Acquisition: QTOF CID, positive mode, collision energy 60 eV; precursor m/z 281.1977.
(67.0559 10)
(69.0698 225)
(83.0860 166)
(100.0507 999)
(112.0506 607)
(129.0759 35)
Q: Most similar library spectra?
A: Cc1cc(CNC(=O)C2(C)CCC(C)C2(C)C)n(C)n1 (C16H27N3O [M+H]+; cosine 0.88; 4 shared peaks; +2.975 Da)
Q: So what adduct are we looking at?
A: [M+H]+
Q: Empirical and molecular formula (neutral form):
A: C14H24N4O2
Q: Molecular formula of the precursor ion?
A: C14H25N4O2+
Q: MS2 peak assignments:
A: 129.0759 C4H9N4O+; 112.0506 C4H6N3O+; 100.0507 C3H6N3O+; 83.0860 C6H11+; 69.0698 C5H9+
Q: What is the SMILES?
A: c1(CNC(=O)C2CC(C)CC(C)(C)C2)n[nH]c(=O)n1C
